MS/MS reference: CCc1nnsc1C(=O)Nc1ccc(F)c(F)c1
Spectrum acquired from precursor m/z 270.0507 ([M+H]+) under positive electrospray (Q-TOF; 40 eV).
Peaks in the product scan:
up to 5%: 70.9952 / 101.0199 / 117.0299. 5 to 30%: 85.0109 / 100.0098 / 128.0308 [C6H4F2N+]. over 30%: 115.0332.
CCS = 155.1
